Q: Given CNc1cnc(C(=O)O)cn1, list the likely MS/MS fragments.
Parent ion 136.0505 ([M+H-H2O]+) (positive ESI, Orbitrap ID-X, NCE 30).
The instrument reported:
  52.0179 | 5
  54.0335 | 36
  66.0209 | 7
  81.0443 | 100
